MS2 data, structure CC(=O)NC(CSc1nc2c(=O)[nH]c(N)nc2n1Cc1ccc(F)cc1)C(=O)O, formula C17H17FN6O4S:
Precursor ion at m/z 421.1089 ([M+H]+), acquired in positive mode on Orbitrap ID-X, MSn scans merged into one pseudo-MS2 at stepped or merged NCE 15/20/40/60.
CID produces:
56.0493 9 C3H6N+
57.0134 9
59.0291 3
63.0228 5
83.0290 20
84.0441 18 C4H6NO+
88.0389 4 C3H6NO2+
109.0446 100 C7H6F+
130.0495 19 C5H8NO3+
292.0663 68 C12H11FN5OS+
421.1086 11 C17H18FN6O4S+
